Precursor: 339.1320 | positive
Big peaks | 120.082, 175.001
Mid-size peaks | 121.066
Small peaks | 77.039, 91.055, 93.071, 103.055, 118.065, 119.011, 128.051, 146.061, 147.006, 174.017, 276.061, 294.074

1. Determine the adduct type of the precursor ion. [M+H]+
2. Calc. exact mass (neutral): 338.1242
3. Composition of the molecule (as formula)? C17H17F3N2O2
4. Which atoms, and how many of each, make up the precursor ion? C17H18F3N2O2+
5. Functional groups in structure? amide; phenol; tertiary amine; benzene ring; aryl fluoride
6. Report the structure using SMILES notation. Oc1c(F)c(F)cc(C(=O)Nc2ccc(CCN(C)C)cc2)c1F
7. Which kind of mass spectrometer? Bruker timsTOF Pro 2
8. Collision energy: 40 eV
9. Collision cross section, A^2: 183.8
